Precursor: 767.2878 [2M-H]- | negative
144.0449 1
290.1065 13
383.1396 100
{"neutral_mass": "384.1474", "formula": "C24H20N2O3", "smiles": "O=C(NCc1ccc(COc2ccccc2)cc1)c1c[nH]c(=O)c2ccccc12", "instrument": "Bruker timsTOF Pro 2", "collision_energy": "20/40/60 eV combined", "ccs": "280.3"}
